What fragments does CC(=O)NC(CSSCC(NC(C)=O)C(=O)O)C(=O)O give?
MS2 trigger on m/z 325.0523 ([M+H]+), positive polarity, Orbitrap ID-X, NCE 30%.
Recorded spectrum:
- intense (over 30%): 162.0220 [C5H8NO3S+]
- moderate (5 to 30%): 164.0377 [C5H10NO3S+], 122.0269 [C3H8NO2S+], 116.0164 [C4H6NOS+], 146.0270 [C5H8NO2S+], 74.0057 [C2H4NS+], 120.9953, 177.9994 [C5H8NO2S2+]
